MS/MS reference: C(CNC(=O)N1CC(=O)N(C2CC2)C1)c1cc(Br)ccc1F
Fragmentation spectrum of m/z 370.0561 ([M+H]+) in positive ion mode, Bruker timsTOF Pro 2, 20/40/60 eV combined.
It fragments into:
127.087 | 100 (C6H11N2O+); 70.066 | 81 (C4H8N+); 301.000 | 74 (C11H11BrFN2O2+); 273.004 | 8 (C10H11BrFN2O+); 122.053 | 6 (C8H7F+); 99.093 | 3 (C5H11N2+); 200.974 | 2 (C8H7BrF+); 137.065 | 2 (C8H8FN+)
